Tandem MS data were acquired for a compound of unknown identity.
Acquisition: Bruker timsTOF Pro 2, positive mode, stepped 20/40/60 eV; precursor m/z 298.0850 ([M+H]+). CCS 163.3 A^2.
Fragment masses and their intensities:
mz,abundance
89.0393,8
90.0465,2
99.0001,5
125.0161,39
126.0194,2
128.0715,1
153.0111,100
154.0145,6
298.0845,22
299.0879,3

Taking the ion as [M+H]+, the neutral mass is 298.0850 - 1.0073 = 297.0777 Da.
A 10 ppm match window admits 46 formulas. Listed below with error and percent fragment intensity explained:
C12H15N3O4S -2.0 ppm, 98%
C14H16ClNO4 +3.2 ppm, 98%
C13H16NO5P +3.8 ppm, 98%
Both C14H16ClNO4 and C12H15N3O4S annotate the same product ions, yet the formula is C14H16ClNO4 (+3.2 ppm, RDBE 7).
Candidate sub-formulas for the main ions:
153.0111 C8H6ClO+, loss of C6H11NO3
125.0161 C7H6Cl+, loss of C7H11NO4; chlorobenzyl
89.0393 C7H5+, loss of C7H12ClNO4
So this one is 1-(2-chloro-3-methylbenzoyl)-4-hydroxypiperidine-4-carboxylic acid, C14H16ClNO4, with SMILES Cc1cccc(C(=O)N2CCC(O)(C(=O)O)CC2)c1Cl.
